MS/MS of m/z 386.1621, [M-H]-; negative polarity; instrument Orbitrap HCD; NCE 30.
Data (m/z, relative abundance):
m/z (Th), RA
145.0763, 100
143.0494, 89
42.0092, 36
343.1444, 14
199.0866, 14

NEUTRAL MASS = 387.1695
PRECURSOR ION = C22H20N5O2-
FORMULA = C22H21N5O2
RDBE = 15
SMILES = Cc1ccc(-n2nnnc2CNC(=O)COc2ccc3ccccc3c2)cc1C
